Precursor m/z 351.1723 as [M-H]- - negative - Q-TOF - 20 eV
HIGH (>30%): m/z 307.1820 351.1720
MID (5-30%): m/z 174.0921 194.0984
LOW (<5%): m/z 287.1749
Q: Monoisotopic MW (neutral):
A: 352.1798
Q: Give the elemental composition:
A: C18H25FN2O4
Q: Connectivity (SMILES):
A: CC(C)CC(=O)Nc1ccc(C(=O)NC(CC(C)C)C(=O)O)cc1F
